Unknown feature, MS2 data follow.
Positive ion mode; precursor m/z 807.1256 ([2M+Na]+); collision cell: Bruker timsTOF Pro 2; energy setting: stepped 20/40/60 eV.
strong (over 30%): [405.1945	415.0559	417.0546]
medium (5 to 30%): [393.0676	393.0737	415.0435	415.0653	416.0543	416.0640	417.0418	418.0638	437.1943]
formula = C20H13ClN4O3
groups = amide; benzene ring; pyridine; aryl chloride
smiles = O=C(Nc1ccc(Oc2ccc(Cl)cc2)nc1)c1n[nH]c(=O)c2ccccc12
